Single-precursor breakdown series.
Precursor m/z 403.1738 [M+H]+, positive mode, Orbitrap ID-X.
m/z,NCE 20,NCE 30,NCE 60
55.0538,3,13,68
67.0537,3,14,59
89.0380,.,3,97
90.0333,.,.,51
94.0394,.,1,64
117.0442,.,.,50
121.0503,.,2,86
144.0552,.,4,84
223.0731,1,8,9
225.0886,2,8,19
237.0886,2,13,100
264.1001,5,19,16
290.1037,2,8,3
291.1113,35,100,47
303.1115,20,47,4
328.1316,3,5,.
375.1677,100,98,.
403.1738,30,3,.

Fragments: 117.0442 C7H5N2+; 94.0394 C4H4N3+; 90.0333 C6H4N+; 67.0537 C5H7+; 55.0538 C4H7+
Formula: C19H18N10O
Smiles: c1nn(C2CCOCC2)cc1Nc1ncc2nnn(-c3ccc4cn[nH]c4c3)c2n1
Name: GCN2-IN-1
